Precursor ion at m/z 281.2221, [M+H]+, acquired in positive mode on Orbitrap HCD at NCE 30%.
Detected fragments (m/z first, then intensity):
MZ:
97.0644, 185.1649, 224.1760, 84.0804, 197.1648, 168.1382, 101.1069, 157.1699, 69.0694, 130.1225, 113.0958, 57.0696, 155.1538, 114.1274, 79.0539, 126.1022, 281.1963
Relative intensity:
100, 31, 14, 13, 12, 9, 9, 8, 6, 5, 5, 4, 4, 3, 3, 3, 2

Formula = C16H28N2O2
Smiles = CC(C)CC(=O)N1CCC(NC(=O)C2CC2(C)C)CC1
